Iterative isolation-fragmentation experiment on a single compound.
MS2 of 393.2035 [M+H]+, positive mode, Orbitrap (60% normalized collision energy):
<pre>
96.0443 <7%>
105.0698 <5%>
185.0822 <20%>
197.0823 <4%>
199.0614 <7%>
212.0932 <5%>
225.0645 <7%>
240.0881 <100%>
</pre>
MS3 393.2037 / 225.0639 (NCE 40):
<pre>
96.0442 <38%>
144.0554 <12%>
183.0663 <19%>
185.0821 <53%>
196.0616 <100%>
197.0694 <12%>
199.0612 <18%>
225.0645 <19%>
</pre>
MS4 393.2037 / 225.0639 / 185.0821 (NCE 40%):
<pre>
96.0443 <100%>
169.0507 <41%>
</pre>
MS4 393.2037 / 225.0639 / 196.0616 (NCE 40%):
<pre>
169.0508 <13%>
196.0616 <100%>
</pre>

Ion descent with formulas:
C21H25N6O2+, minus C10H18NO gives C11H7N5O+, minus CHO gives C10H6N5+
Q: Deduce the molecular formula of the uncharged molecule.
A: C21H24N6O2
Q: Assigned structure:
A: COC1C2CC3CN(C(=O)Nc4c(-c5cnn(C)c5)nc5ccccn45)C1C3C2
